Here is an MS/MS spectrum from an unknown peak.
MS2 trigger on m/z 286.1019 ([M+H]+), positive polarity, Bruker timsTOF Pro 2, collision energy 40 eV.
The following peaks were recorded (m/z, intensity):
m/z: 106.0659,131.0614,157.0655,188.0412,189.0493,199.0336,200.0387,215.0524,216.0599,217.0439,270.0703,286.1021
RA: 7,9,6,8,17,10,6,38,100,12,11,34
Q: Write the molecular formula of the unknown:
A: C15H15N3OS
Q: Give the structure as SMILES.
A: CC(C)C(=O)Nc1ccc(-c2cn3ccsc3n2)cc1
